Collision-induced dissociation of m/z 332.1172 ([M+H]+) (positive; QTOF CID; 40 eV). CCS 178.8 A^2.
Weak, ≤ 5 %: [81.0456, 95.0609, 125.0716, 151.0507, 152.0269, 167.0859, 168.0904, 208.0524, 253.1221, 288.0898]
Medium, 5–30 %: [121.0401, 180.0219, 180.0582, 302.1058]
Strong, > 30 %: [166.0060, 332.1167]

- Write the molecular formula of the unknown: C17H18ClN3O2
- Suggested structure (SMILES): O=C(c1cnc2n1CCOC2)N1CCCCc2cc(Cl)ccc21
